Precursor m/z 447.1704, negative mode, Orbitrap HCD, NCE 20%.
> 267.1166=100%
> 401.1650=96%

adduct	[M+HCOO]-
formula	C20H26N4O3S
groups	sulfonamide; urea; benzene ring; pyridine; piperidine
smiles	CC1CC(C)CN(S(=O)(=O)c2ccc(NC(=O)NCc3cccnc3)cc2)C1
